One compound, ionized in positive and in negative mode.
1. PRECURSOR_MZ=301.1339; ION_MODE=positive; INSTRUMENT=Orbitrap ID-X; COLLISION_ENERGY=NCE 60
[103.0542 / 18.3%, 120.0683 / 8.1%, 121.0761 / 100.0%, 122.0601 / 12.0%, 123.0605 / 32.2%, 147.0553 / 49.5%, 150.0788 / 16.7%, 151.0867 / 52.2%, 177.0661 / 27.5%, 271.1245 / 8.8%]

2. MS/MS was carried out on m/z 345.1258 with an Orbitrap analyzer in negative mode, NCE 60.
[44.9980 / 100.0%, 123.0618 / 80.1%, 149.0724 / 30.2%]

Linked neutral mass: 300.1266 from 301.1339 as [M+H]+, 300.1276 from 345.1258 as [M+HCOO]-
Formula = C17H17FN2O2
Fragments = from the [M+HCOO]- precursor, 149.0724 C8H9N2O-, 123.0618 C8H8F-
Smiles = CC(C(=O)Nc1cnc2c(c1)COCC2)c1cccc(F)c1
